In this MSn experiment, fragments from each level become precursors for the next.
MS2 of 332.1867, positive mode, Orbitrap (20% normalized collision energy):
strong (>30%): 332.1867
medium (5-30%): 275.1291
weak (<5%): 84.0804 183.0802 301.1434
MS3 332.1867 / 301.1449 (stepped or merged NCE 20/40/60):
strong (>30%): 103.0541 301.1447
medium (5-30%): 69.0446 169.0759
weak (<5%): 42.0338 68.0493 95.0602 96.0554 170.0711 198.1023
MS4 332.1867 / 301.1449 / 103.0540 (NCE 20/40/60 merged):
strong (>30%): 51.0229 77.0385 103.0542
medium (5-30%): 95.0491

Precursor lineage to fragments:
C20H22N5+, minus CH5N gives C19H17N4+
Q: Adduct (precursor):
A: [M+H]+
Q: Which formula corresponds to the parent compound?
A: C20H21N5
Q: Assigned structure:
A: CN1CCN(c2nnc(-c3ccccc3)c(-c3ccccc3)n2)CC1
